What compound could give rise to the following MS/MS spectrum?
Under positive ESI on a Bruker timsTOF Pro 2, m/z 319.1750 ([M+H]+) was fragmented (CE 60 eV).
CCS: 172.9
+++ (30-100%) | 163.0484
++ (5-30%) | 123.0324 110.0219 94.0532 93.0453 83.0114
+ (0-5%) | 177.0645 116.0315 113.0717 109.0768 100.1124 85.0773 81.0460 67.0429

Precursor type [M+H]+; M(neutral) = 319.1750 - 1.0073 = 318.1677 Da.
Exam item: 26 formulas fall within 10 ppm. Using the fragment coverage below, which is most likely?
C9H19FN10O2 +0.2 ppm, 100%
C14H21F3N4O +3.1 ppm, 97%
C16H22N4O3 -4.6 ppm, 100%
Tied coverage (C14H21F3N4O / C16H22N4O3). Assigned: C14H21F3N4O | +3.1 ppm | RDBE 5
Can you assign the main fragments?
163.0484 C6H6F3N2+, loss of C8H16N2O
85.0773 C4H9N2+, loss of C10H13F3N2O
83.0114 C2H2F3+, loss of C12H20N4O
Explained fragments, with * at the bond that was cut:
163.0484 *Cc1ccn(CC(F)(F)F)n1
83.0114 *CC(F)(F)F
The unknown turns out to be 1-(2-methylpropyl)-4-{[1-(2,2,2-trifluoroethyl)-1H-pyrazol-3-yl]methyl}piperazin-2-one; its formula is C14H21F3N4O and its SMILES is CC(C)CN1CCN(Cc2ccn(CC(F)(F)F)n2)CC1=O.
